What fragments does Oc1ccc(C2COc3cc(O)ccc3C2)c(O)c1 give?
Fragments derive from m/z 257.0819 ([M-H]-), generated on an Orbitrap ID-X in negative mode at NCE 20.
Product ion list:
109.0291 18
121.0292 19
135.0449 46
147.0448 20
213.0914 3
215.0706 3
239.0706 5
257.0808 100
